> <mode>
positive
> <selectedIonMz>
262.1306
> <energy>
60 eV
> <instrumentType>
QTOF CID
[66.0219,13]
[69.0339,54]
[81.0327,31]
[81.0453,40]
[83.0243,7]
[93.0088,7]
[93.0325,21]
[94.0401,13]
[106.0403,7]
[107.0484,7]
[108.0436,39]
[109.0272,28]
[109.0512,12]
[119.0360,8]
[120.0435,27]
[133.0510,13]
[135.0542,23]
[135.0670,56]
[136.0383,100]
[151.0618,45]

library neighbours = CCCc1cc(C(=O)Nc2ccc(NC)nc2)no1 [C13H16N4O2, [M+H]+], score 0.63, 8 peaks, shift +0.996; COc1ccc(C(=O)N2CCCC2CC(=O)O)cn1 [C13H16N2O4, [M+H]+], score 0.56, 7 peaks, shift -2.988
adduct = [M+H]+
formula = C12H15N5O2
precursor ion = C12H16N5O2+
smiles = n1c(-c2cnc(NC)cn2)noc1CC1CCOC1
